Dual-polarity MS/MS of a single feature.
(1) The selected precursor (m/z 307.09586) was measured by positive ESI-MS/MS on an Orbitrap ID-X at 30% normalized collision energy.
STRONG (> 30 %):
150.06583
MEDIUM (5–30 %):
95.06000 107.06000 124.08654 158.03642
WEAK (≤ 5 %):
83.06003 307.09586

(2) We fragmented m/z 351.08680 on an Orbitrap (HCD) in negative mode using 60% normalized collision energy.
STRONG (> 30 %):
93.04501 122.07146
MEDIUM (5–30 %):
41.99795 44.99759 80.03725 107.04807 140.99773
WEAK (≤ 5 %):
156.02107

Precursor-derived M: 306.0886 from 307.09586 as [M+H]+, 306.0886 from 351.08680 as [M+HCOO]-.
Formula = C14H15ClN4O2
Fragments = from the [M+H]+ precursor, 158.03642 C7H9ClNO+; 150.06583 C7H8N3O+; 124.08654 C6H10N3+; 107.06000 C6H7N2+; 95.06000 C5H7N2+
Name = N-(5-CHLORO-2-METHOXYPHENYL)-1H,4H,5H,6H,7H-IMIDAZO[4,5-C]PYRIDINE-5-CARBOXAMIDE
Smiles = COc1ccc(Cl)cc1NC(=O)N1CCc2nc[nH]c2C1
